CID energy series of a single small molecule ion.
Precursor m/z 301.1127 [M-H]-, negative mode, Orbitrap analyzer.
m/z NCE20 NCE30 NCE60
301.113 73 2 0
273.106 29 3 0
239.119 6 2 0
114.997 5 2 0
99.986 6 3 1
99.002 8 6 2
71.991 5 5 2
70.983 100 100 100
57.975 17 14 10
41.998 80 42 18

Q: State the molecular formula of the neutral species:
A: C15H18N4OS
Q: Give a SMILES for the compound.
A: Cc1ccc(C)cc1C1CCCN1C(=O)Nc1cnns1
